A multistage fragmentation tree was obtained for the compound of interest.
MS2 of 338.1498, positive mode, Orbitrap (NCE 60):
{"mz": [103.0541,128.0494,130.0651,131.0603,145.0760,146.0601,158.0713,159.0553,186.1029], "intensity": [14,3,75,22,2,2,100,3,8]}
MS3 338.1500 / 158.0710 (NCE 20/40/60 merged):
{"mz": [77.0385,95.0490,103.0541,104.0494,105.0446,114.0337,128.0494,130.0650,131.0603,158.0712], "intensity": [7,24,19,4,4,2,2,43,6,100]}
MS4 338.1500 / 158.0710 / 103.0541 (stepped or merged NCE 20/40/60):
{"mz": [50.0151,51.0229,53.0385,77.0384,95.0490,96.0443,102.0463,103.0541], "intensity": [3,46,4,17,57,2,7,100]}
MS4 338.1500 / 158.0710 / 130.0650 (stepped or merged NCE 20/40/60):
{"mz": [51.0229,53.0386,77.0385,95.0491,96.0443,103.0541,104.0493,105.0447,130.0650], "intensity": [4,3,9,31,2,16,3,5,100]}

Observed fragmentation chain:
C19H20N3O3+, minus C10H12O3 gives C9H8N3+, minus CHN3 gives C8H7+
C19H20N3O3+, minus C10H12O3 gives C9H8N3+, minus N2 gives C9H8N+
What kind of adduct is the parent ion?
[M+H]+
State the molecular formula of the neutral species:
C19H19N3O3
Give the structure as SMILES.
n1(C(C)C)nccc1-c1ncccc1COc1cccc(O)c1C=O
What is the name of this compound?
Voxelotor
